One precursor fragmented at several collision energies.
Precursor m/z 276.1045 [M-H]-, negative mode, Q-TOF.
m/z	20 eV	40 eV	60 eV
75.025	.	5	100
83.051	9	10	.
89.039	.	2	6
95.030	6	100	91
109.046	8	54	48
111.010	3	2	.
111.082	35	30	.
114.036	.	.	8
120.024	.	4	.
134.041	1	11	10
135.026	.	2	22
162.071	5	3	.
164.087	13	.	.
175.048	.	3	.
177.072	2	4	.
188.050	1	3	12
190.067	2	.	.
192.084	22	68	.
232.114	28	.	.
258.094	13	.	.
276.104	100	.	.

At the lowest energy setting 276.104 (C15H15FNO3-) is the base peak; at the highest, 75.025 (C6H3-) is.
1. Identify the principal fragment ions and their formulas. 258.094 C15H13FNO2-; 232.114 C14H15FNO-; 192.084 C11H11FNO-; 164.087 C10H11FN-; 135.026 C8H4FO-; 134.041 C8H5FN-; 109.046 C7H6F-; 95.030 C6H4F-
2. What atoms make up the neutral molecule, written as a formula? C15H16FNO3
3. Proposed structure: O=C(O)C1CC1C(=O)N(Cc1cccc(F)c1)C1CC1
4. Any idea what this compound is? 2-{cyclopropyl[(3-fluorophenyl)methyl]carbamoyl}cyclopropane-1-carboxylic acid
